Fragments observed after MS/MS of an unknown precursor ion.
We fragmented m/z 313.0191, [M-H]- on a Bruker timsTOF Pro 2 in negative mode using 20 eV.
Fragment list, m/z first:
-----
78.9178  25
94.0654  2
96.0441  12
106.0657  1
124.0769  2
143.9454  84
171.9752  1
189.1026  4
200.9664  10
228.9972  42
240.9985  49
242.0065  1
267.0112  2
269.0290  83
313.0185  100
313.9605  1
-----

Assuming [M-H]-, what neutral mass results? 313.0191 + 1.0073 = 314.0264 Da.
Allowing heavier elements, C12H15BrN2O3 fits at -0.7 ppm (RDBE 6).
Candidate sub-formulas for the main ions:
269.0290 C11H14BrN2O-, loss of carbon dioxide (CO2)
240.9985 C9H10BrN2O-, loss of C3H4O2
228.9972 C8H10BrN2O-, loss of C4H4O2
200.9664 C6H6BrN2O-, loss of C6H8O2
143.9454 C4H3BrN-, loss of C8H11NO3
96.0441 C5H6NO-, loss of C7H8BrNO2
78.9178 Br-, loss of C12H14N2O3; bromide
Assigned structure CCn1cc(Br)cc1C(=O)N(CC(=O)O)C1CC1; molecular formula C12H15BrN2O3.
